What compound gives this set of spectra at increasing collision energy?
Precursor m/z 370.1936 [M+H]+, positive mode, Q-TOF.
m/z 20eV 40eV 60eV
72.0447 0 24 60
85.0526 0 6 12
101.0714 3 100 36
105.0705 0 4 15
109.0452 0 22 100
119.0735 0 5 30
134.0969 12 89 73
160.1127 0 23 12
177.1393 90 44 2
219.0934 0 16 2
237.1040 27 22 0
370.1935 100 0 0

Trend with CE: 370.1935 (C21H25FN3O2+) dominant early, 109.0452 (C7H6F+) dominant late.
1. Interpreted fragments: 237.1040 C12H14FN2O2+; 219.0934 C12H12FN2O+; 134.0969 C9H12N+; 119.0735 C8H9N+; 109.0452 C7H6F+; 101.0714 C4H9N2O+; 85.0526 C4H7NO+; 72.0447 C3H6NO+
2. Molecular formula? C21H24FN3O2
3. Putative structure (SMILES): CN1CCN(C(=O)CNC(=O)Cc2cccc(F)c2)C(c2ccccc2)C1
